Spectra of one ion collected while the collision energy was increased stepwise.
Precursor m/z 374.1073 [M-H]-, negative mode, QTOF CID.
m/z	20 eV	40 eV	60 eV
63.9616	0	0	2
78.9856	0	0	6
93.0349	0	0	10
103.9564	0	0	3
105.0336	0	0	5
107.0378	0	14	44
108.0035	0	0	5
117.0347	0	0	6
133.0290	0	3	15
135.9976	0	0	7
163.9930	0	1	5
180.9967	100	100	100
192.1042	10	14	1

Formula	C19H21NO5S
Smiles	CS(=O)(=O)c1ccccc1C(=O)Nc1cccc(OCC2CCCO2)c1
